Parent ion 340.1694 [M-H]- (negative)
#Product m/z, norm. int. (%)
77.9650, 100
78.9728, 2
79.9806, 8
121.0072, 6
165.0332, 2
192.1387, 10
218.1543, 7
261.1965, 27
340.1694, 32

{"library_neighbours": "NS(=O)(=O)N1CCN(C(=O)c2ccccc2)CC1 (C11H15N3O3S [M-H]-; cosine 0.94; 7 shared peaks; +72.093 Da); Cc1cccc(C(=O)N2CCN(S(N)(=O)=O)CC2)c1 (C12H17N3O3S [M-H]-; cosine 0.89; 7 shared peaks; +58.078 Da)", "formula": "C16H27N3O3S", "smiles": "CC12CC3CC(C1)CC(C(=O)N1CCN(S(N)(=O)=O)CC1)(C3)C2", "instrument": "Orbitrap ID-X", "collision_energy": "NCE 45"}
